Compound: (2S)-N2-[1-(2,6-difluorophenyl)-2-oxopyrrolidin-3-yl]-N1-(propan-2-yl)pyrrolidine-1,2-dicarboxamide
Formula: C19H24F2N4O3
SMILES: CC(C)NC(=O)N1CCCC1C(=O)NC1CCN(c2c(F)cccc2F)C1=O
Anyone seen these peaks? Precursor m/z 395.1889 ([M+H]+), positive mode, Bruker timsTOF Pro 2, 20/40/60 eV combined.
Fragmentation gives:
Major (> 30 %)	70.065 [C4H8N+] 310.137 [C15H18F2N3O2+]
Moderate (5–30 %)	183.113 [C9H15N2O2+] 155.118 [C8H15N2O+] 142.047 [C7H6F2N+]
Minor (≤ 5 %)	213.084 [C10H11F2N2O+] 395.189 [C19H25F2N4O3+]
